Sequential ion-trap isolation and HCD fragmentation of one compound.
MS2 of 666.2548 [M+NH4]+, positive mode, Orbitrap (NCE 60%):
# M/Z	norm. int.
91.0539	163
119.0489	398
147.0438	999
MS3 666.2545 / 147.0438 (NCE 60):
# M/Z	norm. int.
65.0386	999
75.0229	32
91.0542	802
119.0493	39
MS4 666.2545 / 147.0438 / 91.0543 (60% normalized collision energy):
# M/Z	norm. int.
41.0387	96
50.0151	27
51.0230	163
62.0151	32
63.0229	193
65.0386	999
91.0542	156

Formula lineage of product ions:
C35H40NO12+, minus C26H33NO10 gives C9H7O2+, minus C2O2 gives C7H7+
- Suggest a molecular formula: C35H36O12
- Can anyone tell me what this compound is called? feroxin B
- Structure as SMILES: CC1CC(OC2OC(COC(=O)C=Cc3ccc(O)cc3)C(OC(=O)C=Cc3ccc(O)cc3)C(O)C2O)Cc2cc(O)cc(O)c21
